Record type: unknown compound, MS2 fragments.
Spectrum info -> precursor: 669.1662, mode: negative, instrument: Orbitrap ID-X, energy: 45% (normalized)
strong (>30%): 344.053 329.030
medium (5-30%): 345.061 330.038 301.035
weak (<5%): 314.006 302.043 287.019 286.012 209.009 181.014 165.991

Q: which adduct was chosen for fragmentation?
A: [M-H]-
Q: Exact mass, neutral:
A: 670.1745
Q: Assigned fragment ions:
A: 345.061 C17H13O8-; 344.053 C17H12O8-; 330.038 C16H10O8-; 329.030 C16H9O8-; 301.035 C15H9O7-
Q: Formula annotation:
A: C29H34O18
Q: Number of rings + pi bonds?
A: 13
Q: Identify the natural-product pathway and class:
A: Shikimates and Phenylpropanoids > Flavonoids
Q: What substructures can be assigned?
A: phenol; alcohol; methoxy; glycoside; benzene ring
Q: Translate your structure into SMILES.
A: COc1cc(-c2oc3c(OC)c(O)cc(O)c3c(=O)c2OC2OC(CO)C(O)C(O)C2OC2OC(CO)C(O)C(O)C2O)ccc1O
Q: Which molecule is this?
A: Limocitrin 3-O-sophoroside
Q: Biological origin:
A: Paeonia tenuifolia
